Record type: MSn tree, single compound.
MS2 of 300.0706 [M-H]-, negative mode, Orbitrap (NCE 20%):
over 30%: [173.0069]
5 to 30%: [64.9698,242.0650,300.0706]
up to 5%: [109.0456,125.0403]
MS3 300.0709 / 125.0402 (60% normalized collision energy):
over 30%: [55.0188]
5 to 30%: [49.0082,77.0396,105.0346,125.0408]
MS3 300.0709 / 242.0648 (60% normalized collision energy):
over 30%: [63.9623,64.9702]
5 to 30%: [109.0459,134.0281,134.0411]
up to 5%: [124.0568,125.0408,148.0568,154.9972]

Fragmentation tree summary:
C13H15FNO4S-, minus C2H2O2 gives C11H13FNO2S-
FORMULA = C13H16FNO4S
SMILES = Cc1ccc(F)cc1S(=O)(=O)N(CC(=O)O)CC1CC1
